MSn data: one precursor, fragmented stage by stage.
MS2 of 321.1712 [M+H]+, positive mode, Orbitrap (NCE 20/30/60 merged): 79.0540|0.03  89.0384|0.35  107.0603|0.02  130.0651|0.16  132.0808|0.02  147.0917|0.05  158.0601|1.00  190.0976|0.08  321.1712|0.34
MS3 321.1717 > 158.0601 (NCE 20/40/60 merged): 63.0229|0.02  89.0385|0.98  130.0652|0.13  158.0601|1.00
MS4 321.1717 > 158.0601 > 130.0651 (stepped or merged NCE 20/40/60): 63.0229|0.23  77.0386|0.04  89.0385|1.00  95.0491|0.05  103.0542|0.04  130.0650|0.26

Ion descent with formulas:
C19H21N4O+ -(C9H13N3)-> C10H8NO+ -(CO)-> C9H8N+
Q: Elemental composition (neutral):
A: C19H20N4O
Q: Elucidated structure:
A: Cn1c(C(=O)NC2CCN(c3ccccn3)C2)cc2ccccc21
